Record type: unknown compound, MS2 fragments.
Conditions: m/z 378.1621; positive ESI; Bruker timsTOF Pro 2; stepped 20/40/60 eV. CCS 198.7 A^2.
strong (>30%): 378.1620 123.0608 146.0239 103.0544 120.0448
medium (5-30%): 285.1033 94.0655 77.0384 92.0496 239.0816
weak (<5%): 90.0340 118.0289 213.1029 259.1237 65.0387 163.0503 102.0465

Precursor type [M+H]+; M(neutral) = 378.1621 - 1.0073 = 377.1548 Da.
Mass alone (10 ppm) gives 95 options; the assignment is C22H20FN3O2, error +2.3 ppm, RDBE 14.
Reading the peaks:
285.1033 C16H14FN2O2+, loss of C6H7N
146.0239 C8H4NO2+, loss of C14H17FN2
123.0608 C8H8F+, loss of C14H13N3O2
120.0448 C7H6NO+, loss of C15H15FN2O
103.0544 C8H7+, loss of C14H14FN3O2
94.0655 C6H8N+, loss of C16H13FN2O2
77.0384 C6H5+, loss of C16H16FN3O2; phenyl
For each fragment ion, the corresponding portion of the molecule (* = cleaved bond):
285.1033 *C(=O)Nc1ccc(C(=O)NCCc2ccccc2F)cc1
146.0239 *C(=O)Nc1ccc(C(*)=O)cc1
123.0608 *CCc1ccccc1F
120.0448 *C(=O)Nc1ccccc1
Result: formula C22H20FN3O2, SMILES O=C(Nc1ccccc1)Nc1ccc(C(=O)NCCc2ccccc2F)cc1
